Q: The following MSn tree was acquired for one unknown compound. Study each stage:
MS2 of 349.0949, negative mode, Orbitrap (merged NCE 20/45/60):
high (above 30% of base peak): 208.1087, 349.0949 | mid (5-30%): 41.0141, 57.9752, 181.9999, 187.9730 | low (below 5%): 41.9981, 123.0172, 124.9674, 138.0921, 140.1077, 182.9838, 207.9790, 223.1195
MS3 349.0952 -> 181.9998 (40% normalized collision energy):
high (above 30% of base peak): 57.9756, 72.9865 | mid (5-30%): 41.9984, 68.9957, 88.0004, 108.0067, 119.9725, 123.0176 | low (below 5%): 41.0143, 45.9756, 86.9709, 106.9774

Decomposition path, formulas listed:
C13H16F3N4O2S- -(C9H13NO2)-> C4H3F3N3S-
Q: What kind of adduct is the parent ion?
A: [M-H]-
Q: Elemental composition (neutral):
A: C13H17F3N4O2S
Q: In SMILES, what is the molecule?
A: FC(F)(F)Cc1nnc(NC(=O)N2CCCC2C2CCCO2)s1
